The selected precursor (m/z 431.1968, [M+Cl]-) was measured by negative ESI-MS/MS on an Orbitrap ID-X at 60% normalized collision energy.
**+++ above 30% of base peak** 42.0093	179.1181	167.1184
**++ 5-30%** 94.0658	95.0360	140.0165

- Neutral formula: C21H28N6O2
- Canonical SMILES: O=C(NC1CCN(C(=O)CCc2ccccc2)CC1)C1CCc2nnnn2CC1
